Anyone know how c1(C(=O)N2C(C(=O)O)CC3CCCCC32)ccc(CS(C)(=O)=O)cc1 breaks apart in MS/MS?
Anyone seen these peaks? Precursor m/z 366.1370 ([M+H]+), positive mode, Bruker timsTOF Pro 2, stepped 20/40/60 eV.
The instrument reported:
89.0393 [0.07], 90.0470 [0.34], 118.0422 [0.85], 124.1128 [0.19], 133.0293 [0.03], 197.0274 [1.00], 320.1327 [0.30], 366.1379 [0.45]
